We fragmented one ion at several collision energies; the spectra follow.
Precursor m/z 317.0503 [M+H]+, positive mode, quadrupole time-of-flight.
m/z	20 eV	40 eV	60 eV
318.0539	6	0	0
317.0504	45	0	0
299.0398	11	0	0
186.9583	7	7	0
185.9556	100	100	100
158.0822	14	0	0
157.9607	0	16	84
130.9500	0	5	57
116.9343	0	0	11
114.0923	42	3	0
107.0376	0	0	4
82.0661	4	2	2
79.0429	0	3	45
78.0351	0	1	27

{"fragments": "299.0398 C12H16BrN2O2+; 185.9556 C6H5BrNO+; 158.0822 C7H12NO3+; 157.9607 C5H5BrN+; 114.0923 C6H12NO+; 79.0429 C5H5N+; 78.0351 C5H4N+", "formula": "C12H17BrN2O3", "smiles": "OCC1CC(OC)CN1C(=O)c1cc(Br)cn1C"}
